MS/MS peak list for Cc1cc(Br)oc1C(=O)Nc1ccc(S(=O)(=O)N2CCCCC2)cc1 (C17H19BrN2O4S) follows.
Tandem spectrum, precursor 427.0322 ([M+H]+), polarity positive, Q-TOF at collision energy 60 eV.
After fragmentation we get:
big peaks, > 30 %: 84.0806 [C5H10N+] 142.0654 143.0734 170.0601 [C11H8NO+] 171.0680 186.9396 [C6H4BrO2+] 199.0629 [C12H9NO2+]
mid-size peaks, 5–30 %: 146.9436 [C4H4BrO+] 277.9802 [C12H9BrNO2+]
CCS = 197.9
